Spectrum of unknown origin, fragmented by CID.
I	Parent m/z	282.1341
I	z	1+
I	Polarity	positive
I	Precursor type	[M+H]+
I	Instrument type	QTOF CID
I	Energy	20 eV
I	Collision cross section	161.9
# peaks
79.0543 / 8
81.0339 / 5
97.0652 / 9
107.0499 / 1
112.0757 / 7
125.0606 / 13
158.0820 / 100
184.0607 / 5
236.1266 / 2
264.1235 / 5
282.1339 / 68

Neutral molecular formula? C14H19NO5. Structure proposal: O=C(C1CC2CCC1O2)N1CC2CCOC2(C(=O)O)C1.
